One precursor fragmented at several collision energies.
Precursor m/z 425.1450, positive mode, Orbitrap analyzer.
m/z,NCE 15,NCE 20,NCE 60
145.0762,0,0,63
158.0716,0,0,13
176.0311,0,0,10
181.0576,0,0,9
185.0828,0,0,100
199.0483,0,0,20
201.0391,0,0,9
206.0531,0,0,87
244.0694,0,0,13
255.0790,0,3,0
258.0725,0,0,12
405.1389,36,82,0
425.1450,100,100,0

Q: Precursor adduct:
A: [M+H]+
Q: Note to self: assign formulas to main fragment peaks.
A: 405.1389 C20H15F2N8+, 199.0483 C9H6F3N2+
Q: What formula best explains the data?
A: C20H15F3N8
Q: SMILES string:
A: Cn1cc2cc(C(F)(F)c3nnc4ccc(-c5cnn(C6CC6)c5)nn34)c(F)cc2n1
Q: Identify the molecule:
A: Bozitinib
